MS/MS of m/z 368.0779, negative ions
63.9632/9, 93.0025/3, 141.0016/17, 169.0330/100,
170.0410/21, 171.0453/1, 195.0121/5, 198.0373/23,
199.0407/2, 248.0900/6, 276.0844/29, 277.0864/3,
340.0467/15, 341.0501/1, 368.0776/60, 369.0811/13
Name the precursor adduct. [M-H]-
Formula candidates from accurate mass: C17H17F2NO4S (+1.5 ppm), C13H20ClNO9 (+6.8 ppm), C16H19NO7S (-8.3 ppm), C13H19ClF2N3O3P (+8.4 ppm), C12H21ClF4NO3P (-8.7 ppm); 126 CHNOPSFCl formulas within 10 ppm
Molecular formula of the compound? C17H17F2NO4S
Assigned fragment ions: 340.0467 C15H12F2NO4S-; 276.0844 C15H12F2NO2-; 248.0900 C14H12F2NO-; 198.0373 C9H6F2NO2-; 195.0121 C9H7O3S-; 169.0330 C8H9O2S-; 141.0016 C6H5O2S-; 63.9632 O2S-
Detected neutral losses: C2H4 (ethylene) to 340.0467
Functional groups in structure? amide, sulfone, benzene ring
Structure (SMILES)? CCS(=O)(=O)c1ccccc1C(=O)NCc1ccc(OC(F)F)cc1
Which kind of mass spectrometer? Bruker timsTOF Pro 2
Which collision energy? 20 eV
Collision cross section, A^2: 183.9
